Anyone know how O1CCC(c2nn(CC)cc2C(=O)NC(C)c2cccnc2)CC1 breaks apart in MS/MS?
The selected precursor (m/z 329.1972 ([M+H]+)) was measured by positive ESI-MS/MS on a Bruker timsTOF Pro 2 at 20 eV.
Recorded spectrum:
106.0657 : 40
161.1083 : 75
179.1191 : 59
181.1342 : 25
189.1032 : 26
206.1303 : 45
207.1137 : 1000
329.1981 : 714
Collision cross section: 178.9
